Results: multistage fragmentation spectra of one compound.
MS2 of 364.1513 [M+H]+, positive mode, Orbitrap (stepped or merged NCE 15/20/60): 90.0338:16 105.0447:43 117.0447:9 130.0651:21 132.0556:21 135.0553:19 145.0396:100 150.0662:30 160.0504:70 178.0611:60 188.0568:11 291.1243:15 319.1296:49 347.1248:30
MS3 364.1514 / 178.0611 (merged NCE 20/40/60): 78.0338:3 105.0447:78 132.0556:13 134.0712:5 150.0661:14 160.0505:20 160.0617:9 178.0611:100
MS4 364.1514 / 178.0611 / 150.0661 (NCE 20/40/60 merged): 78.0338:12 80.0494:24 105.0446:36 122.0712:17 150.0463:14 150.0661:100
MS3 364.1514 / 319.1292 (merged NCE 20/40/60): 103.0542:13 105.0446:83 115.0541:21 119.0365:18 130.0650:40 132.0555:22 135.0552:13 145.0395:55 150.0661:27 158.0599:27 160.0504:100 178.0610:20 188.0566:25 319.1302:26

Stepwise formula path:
C18H18N7O2+, minus CH3NO gives C17H15N6O+
1. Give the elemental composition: C18H17N7O2
2. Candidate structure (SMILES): NC(=O)C1Cc2ccccc2CN1C(=O)c1cccc(-n2nnnc2N)c1
